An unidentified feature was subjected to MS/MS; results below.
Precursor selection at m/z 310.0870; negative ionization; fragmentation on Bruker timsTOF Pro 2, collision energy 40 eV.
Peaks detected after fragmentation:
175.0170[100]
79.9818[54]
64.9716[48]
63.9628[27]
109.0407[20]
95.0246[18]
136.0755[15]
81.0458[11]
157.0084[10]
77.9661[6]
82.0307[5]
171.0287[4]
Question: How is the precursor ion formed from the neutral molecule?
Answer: [M-H]-
Question: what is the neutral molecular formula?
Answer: C13H17N3O4S
Question: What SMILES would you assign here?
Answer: o1cccc1C1CCCN1S(=O)(=O)NCc1cc(C)no1
